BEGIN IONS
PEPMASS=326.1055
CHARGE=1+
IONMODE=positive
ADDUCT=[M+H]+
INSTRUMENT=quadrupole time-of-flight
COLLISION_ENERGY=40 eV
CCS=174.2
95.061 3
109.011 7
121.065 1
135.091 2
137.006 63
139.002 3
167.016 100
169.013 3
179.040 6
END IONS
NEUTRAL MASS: 325.0984
FRAGMENTS: 167.016 C8H7O2S+, 137.006 C7H5OS+, 109.011 C6H5S+
FORMULA: C15H19NO5S
RDBE: 7
SMILES: O=C(NC(C(=O)O)C1CCCOC1)c1cc2c(s1)CCOC2
